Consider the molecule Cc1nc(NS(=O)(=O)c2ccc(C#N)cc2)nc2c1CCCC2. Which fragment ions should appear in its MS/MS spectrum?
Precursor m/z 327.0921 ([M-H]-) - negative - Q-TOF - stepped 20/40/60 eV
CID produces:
327.0922[100%] C16H15N4O2S-
263.1304[50%]
117.0461[26%] C7H5N2-
142.0413[19%]
162.1043[16%] C9H12N3-
221.1100[9%]
146.0725[7%] C8H8N3-
118.0300[7%]
CCS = 178.9
